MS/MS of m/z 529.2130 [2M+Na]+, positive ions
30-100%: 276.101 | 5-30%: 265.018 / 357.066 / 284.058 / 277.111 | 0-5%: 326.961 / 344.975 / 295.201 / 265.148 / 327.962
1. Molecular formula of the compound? C13H16FNO3
2. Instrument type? Bruker timsTOF Pro 2
3. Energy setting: 40 eV
4. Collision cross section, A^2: 215.9
